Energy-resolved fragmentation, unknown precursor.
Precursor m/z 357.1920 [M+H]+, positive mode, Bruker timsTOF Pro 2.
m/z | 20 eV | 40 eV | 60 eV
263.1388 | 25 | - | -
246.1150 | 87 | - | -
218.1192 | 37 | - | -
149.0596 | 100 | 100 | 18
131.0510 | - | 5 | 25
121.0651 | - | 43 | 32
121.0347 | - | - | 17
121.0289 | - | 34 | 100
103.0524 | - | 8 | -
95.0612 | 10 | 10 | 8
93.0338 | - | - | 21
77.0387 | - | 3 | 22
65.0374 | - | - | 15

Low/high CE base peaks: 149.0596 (C9H9O2+) / 121.0289 (C7H5O2+).
Question: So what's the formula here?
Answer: C19H24N4O3
Question: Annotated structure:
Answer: CCOc1ccccc1C(=O)N1CCCC1C(=O)NC(C)c1cn[nH]c1
